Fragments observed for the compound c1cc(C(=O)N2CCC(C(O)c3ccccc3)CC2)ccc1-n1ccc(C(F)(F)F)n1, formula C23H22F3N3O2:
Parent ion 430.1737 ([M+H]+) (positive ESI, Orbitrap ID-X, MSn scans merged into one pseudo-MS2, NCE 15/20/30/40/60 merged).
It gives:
{"mz": [142.052, 184.037, 191.041, 211.048, 229.058, 239.043, 412.163, 430.173], "intensity": [67, 35, 209, 311, 65, 1000, 251, 151]}
